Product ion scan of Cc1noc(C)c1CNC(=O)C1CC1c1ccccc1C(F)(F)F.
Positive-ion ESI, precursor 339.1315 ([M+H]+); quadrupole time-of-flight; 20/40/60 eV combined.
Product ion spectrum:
MZ           I %          label
68.050       23           C4H6N+
98.061       44           C5H8NO+
110.061      50
115.055      9            C9H7+
144.058      14
145.045      14           C10H6F+
147.061      11           C10H8F+
165.051      14           C10H7F2+
193.047      28
195.042      10           C11H6F3+
213.053      40           C11H8F3O+
339.132      100          C17H18F3N2O2+
